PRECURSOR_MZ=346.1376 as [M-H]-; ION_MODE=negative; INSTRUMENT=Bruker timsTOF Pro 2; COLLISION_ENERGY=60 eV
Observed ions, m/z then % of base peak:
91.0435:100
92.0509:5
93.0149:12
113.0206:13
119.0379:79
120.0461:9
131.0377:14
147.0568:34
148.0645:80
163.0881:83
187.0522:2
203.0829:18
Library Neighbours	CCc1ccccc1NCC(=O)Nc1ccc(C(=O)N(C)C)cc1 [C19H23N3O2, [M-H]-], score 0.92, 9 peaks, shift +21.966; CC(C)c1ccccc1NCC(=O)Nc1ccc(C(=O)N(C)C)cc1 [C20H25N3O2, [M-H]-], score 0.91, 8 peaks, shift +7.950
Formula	C18H19F2N3O2
Precursor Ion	C18H18F2N3O2-
Smiles	C(=O)(c1ccc(NC(=O)CN(C)c2ccc(F)c(F)c2)cc1)N(C)C
